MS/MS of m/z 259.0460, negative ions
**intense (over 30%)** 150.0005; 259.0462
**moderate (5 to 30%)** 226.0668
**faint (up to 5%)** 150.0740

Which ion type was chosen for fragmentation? [M-H]-. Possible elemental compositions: C12H9FN4S (+0.3 ppm), C11H13FO4S (+5.5 ppm), C8H17FO4S2 (-7.5 ppm), C6H11F3N4O2S (-8.5 ppm); 32 CHNOPSFCl formulas within 10 ppm. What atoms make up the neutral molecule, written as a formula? C12H9FN4S. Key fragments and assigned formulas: 150.0005 C5H2N4S-. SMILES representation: Fc1cccc(CSc2ncnc3[nH]cnc23)c1. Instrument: Bruker timsTOF Pro 2. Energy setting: 20 eV. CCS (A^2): 155.6.
